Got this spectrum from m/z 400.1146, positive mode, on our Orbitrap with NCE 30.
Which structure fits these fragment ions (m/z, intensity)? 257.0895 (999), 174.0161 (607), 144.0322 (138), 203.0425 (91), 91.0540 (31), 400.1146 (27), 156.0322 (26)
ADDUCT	[M+H]+
NEUTRAL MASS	399.1074
PRECURSOR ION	C17H18ClF3N5O+
FRAGMENTS	257.0895 C12H12F3N2O+; 174.0161 C7H3F3NO+; 144.0322 C5H7ClN3+
FORMULA	C17H17ClF3N5O
RDBE	10
GROUPS	amide, pyridine, piperidine, pyrimidine, trifluoromethyl, aryl chloride
SMILES	CN(c1ncc(Cl)cn1)C1CCN(C(=O)c2ccc(C(F)(F)F)nc2)CC1
